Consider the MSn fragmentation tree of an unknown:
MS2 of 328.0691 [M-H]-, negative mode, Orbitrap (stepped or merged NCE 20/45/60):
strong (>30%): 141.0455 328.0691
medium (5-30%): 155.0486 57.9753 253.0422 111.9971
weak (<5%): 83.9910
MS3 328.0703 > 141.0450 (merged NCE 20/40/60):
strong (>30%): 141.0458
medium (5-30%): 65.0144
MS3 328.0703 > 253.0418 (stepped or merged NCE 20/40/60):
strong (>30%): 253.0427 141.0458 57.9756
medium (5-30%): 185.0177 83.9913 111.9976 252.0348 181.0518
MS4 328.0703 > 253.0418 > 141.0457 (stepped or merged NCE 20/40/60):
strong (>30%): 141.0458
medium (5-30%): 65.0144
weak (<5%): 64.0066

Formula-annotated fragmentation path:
C15H14N5S2- -(C3H7S)-> C12H7N5S-
Formula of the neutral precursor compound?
C15H15N5S2
Assigned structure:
CCCSCc1nnc2sc(-c3cc4ccccc4[nH]3)nn12
